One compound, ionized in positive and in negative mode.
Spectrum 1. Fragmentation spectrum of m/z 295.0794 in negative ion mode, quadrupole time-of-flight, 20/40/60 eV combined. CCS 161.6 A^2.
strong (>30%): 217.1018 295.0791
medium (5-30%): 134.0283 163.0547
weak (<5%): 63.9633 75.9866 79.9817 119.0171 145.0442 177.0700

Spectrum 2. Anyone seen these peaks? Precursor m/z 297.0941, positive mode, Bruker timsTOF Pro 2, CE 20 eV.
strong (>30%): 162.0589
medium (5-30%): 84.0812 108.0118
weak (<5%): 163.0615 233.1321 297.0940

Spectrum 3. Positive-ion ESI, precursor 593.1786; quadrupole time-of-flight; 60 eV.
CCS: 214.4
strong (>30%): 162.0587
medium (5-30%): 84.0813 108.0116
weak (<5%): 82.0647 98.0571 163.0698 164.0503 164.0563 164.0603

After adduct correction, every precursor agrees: 296.0867 from 295.0794 as [M-H]-, 296.0868 from 297.0941 as [M+H]+, 296.0857 from 593.1786 as [2M+H]+.
Identify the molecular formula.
C10H20N2O4S2
Main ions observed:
from the [M-H]- precursor, 217.1018 C9H17N2O2S-; 163.0547 C5H11N2O2S-; 134.0283 C4H8NO2S-
Best-matching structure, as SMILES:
CC1(S(=O)(=O)NC2CCCN(S(C)(=O)=O)C2)CC1
